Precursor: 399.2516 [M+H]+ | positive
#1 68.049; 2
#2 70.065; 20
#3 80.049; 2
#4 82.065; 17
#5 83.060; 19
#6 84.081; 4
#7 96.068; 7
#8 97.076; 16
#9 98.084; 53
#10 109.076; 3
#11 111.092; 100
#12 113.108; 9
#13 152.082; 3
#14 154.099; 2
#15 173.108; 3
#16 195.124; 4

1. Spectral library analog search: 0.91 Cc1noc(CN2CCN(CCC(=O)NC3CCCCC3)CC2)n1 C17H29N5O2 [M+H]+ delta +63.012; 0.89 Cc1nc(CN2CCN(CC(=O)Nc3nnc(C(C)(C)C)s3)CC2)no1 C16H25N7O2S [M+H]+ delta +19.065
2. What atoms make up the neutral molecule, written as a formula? C21H30N6O2
3. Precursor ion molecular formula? C21H31N6O2+
4. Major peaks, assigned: 111.092 C6H11N2+, 98.084 C5H10N2+, 83.060 C4H7N2+, 82.065 C5H8N+, 70.065 C4H8N+
5. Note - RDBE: 10
6. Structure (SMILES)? C1CN(C(=O)CN2CCN(Cc3nc(C)no3)CC2)CCN1c1cccc(C)c1
7. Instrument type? Bruker timsTOF Pro 2
8. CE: 60 eV
9. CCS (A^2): 211.7
